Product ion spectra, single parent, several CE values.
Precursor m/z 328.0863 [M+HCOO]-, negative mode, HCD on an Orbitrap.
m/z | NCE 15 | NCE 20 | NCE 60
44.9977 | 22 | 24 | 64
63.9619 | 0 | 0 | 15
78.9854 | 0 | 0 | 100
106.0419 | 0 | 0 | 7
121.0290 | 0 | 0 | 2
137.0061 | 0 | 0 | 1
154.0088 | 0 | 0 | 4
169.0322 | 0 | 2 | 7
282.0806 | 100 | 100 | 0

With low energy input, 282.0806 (C13H16NO4S-) is the prominent product ion; with high energy input, 78.9854 (CH3O2S-) is.
Candidate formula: C13H17NO4S. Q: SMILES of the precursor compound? O1CCC(NC(=O)c2ccc(C)c(S(C)(=O)=O)c2)C1.
